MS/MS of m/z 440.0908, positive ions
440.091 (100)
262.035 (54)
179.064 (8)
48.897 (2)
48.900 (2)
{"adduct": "[M+H]+", "candidate_formulas": "C19H19F2N3O3S2 (-0.2 ppm), C19H15Cl2N9 (+1.8 ppm), C29H13NO4 (-2.1 ppm), C11H16Cl2F5N9 (+2.1 ppm), C27H12F3NO2 (+3.4 ppm); 140 CHNOPSFCl formulas within 5 ppm", "formula": "C19H19F2N3O3S2", "precursor_ion": "C19H20F2N3O3S2+", "smiles": "c1(-c2ccsc2)c(C)nn(CCNC(=O)c2ccccc2S(=O)(=O)C(F)F)c1C", "instrument": "Orbitrap ID-X", "collision_energy": "NCE 20"}
